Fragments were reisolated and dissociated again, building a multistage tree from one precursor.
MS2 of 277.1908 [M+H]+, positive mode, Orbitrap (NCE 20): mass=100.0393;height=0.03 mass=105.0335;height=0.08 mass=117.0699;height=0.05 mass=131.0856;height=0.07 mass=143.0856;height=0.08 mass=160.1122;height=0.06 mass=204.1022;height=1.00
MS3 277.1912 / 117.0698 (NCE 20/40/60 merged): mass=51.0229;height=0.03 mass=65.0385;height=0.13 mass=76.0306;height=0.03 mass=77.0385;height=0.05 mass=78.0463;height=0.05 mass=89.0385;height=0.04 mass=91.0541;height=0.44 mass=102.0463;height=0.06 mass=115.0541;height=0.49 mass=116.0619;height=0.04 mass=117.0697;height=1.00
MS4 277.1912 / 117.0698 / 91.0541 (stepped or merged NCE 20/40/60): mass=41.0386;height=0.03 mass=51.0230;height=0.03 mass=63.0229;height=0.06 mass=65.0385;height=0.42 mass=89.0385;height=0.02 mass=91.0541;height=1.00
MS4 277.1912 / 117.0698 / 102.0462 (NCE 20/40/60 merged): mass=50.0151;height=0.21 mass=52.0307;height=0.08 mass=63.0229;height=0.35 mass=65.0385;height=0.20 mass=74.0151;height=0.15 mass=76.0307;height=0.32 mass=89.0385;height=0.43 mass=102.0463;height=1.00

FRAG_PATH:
C16H25N2O2+, minus C7H16N2O2 gives C9H9+, minus C2H2 gives C7H7+
C16H25N2O2+, minus C7H16N2O2 gives C9H9+, minus CH3 gives C8H6+
{"formula": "C16H24N2O2", "smiles": "CC(C)(C)OC(=O)N1CCC(N)(c2ccccc2)CC1"}
